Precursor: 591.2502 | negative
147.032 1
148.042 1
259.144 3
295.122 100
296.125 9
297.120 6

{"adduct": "[2M-H]-", "formula": "C15H21ClN2O2", "rdbe": "6", "smiles": "O=C(NCCN1CCCCCC1)c1cc(O)ccc1Cl", "name": "N-[2-(azepan-1-yl)ethyl]-2-chloro-5-hydroxybenzamide", "instrument": "Bruker timsTOF Pro 2", "collision_energy": "20/40/60 eV combined", "ccs": "234.9"}
